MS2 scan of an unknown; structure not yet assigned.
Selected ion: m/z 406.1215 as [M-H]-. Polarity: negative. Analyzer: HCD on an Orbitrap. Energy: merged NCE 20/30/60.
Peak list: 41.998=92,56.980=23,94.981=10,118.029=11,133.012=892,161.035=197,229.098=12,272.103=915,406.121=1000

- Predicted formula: C22H21N3O3S
- In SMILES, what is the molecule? s1c(C(=O)Nc2ccccc2C(=O)NC2CCCCNC2=O)cc2ccccc12
- Name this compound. ANA-12
